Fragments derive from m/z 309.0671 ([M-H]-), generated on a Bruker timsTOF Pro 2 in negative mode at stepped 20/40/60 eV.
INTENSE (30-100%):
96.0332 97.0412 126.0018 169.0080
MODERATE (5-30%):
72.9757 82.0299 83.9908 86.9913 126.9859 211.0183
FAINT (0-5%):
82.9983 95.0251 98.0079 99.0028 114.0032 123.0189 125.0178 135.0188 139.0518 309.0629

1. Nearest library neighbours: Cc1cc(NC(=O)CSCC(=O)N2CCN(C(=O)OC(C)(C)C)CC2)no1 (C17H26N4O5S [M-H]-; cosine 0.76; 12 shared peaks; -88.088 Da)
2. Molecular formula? C12H14N4O4S
3. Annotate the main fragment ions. 169.0080 C6H5N2O2S-, 97.0412 C4H5N2O-, 96.0332 C4H4N2O-
4. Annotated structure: Cc1cc(NC(=O)CSCC(=O)Nc2cc(C)on2)no1
